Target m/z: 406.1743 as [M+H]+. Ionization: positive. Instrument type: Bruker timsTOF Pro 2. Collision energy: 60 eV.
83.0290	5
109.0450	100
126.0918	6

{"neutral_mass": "405.1664", "candidate_formulas": "C18H23F4N3O3 (-1.3 ppm), C21H22F3N3O2 (+1.5 ppm), C11H29ClFN9S2 (+2.6 ppm), C20H30Cl2FNO2 (+8.0 ppm); 117 CHNOPSFCl formulas within 10 ppm", "formula": "C21H22F3N3O2", "fragments": "126.0918 C7H12NO+; 109.0450 C7H6F+", "smiles": "O=C(CC1CCCN(C(=O)Nc2ccc(F)c(F)c2)C1)NCc1ccc(F)cc1"}
